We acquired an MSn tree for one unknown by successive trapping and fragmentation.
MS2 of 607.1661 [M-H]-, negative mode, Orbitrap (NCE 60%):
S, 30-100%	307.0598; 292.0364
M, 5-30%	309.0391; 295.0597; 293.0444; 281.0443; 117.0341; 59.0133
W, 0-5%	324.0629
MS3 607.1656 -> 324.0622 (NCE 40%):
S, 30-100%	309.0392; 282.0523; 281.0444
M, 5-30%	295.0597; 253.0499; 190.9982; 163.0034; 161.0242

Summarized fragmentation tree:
C28H31O15- -(C10H19O9)-> C18H12O6-
{"formula": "C28H32O15", "np_class": "Shikimates and Phenylpropanoids; Flavonoids; Flavones", "name": "Spinosin", "smiles": "COc1cc2oc(-c3ccc(O)cc3)cc(=O)c2c(O)c1C1OC(CO)C(O)C(O)C1OC1OC(CO)C(O)C(O)C1O"}
